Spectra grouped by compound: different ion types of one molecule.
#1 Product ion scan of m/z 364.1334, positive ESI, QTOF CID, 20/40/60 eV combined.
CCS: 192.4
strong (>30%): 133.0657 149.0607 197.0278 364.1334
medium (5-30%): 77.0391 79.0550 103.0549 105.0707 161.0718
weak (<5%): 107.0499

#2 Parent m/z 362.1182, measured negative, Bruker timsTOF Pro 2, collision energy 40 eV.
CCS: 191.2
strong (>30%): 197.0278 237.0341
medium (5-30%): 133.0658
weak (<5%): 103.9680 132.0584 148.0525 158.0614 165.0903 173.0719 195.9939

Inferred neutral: 363.1261 from 364.1334 as [M+H]+; 363.1255 from 362.1182 as [M-H]-
formula	C17H21N3O4S
fragments	from the [M+H]+ precursor, 197.0278 C9H9O3S+; 133.0657 C9H9O+; 105.0707 C8H9+; 103.0549 C8H7+; 79.0550 C6H7+
smiles	CC1Cc2cc(S(=O)(=O)Nc3nnc(C4CCCCC4)o3)ccc2O1
